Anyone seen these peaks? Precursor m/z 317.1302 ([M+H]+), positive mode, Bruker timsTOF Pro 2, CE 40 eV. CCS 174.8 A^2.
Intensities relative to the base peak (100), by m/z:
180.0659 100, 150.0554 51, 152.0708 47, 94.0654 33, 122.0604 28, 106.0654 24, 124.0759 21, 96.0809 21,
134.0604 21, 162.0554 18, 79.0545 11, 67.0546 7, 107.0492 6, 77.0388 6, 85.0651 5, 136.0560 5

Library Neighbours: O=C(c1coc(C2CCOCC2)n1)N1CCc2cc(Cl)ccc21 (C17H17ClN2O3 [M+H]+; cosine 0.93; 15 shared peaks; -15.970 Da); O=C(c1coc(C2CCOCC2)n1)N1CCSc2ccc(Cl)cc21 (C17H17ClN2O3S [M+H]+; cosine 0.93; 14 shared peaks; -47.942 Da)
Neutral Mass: 316.1223
Formula: C17H17FN2O3
Fragments: 180.0659 C9H10NO3+, 152.0708 C8H10NO2+, 150.0554 C8H8NO2+, 124.0759 C7H10NO+, 122.0604 C7H8NO+, 106.0654 C7H8N+, 96.0809 C6H10N+, 94.0654 C6H8N+
Rdbe: 10
Groups: amide, benzene ring, aryl fluoride
Smiles: O=C(c1coc(C2CCOCC2)n1)N1CCc2ccc(F)cc21
